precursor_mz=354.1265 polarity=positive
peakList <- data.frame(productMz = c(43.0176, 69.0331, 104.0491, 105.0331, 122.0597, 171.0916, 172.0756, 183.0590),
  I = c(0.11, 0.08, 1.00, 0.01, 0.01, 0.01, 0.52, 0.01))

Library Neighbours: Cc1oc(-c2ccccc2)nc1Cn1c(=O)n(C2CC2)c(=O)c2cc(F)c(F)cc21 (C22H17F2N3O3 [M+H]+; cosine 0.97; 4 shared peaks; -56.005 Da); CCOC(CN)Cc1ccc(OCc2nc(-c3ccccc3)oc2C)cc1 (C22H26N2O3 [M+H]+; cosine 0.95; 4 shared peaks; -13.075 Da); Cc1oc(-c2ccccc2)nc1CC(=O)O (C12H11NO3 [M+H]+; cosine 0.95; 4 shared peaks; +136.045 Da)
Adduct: [M+H]+
Neutral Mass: 353.1198
Formula: C19H19N3O2S
Precursor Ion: C19H20N3O2S+
Fragments: 172.0756 C11H10NO+
Rdbe: 12
Smiles: Cc1oc(-c2ccccc2)nc1CSc1nc(=O)c2c([nH]1)CCCC2
Instrument: Orbitrap ID-X
Collision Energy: 60% (normalized)
